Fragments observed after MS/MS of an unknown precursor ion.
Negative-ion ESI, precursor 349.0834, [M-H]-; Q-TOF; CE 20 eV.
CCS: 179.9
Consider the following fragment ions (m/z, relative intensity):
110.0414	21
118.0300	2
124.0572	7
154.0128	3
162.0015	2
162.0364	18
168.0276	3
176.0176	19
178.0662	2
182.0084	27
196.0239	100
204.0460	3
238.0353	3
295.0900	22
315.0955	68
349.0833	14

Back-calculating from [M-H]-, 349.0834 + 1.0073 yields a neutral mass of 350.0907 Da.
Mass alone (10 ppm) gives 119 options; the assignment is C17H16F2N2O2S, error +1.8 ppm, RDBE 10.
Observed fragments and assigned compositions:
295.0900 C17H15N2OS-, loss of F2O
196.0239 C9H7FNOS-, loss of C8H8FNO
182.0084 C8H5FNOS-, loss of C9H10FNO
176.0176 C9H6NOS-, loss of C8H9F2NO
154.0128 C7H5FNS-, loss of C10H10FNO2
124.0572 C7H7FN-, loss of C10H8FNO2S
110.0414 C6H5FN-, loss of C11H10FNO2S
Possible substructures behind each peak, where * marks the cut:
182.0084 *SCC(=O)Nc1ccccc1F
124.0572 *Nc1ccc(C)c(F)c1
110.0414 *Nc1ccccc1F
Everything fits O=C(CSCC(=O)Nc1ccc(C)c(F)c1)Nc1ccccc1F, a C17H16F2N2O2S molecule.
